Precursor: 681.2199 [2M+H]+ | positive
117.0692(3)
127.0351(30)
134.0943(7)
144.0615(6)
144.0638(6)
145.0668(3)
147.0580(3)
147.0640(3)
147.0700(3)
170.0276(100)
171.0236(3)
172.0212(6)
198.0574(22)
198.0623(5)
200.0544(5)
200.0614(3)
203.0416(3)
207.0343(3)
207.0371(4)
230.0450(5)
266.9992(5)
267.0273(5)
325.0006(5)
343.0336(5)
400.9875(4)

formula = C16H18F2N2O2S
smiles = CCC(NCc1cc(F)ccc1F)c1cccc(S(N)(=O)=O)c1
instrument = Bruker timsTOF Pro 2
collision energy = 60 eV
ccs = 241.2
